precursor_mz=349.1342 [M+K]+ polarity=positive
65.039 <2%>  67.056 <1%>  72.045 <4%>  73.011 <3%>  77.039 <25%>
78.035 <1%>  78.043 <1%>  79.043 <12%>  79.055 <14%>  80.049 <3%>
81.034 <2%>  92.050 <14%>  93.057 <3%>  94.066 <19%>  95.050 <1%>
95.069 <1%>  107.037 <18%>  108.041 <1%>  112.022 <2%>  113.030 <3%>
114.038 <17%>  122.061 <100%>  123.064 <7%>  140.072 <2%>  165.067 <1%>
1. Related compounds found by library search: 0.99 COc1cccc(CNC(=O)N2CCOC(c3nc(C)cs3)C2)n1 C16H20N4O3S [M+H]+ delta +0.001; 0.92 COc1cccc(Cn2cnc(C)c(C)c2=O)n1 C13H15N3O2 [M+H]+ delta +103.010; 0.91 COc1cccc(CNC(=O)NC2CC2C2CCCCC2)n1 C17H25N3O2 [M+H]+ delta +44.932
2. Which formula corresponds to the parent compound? C16H26N2O2S
3. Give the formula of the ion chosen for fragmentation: C16H26KN2O2S+
4. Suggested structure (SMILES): Cc1sc(CC(=O)NC2CCC(CO)CC2)nc1C(C)C
5. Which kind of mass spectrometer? Bruker timsTOF Pro 2
6. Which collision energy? 60 eV
7. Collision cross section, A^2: 175.6
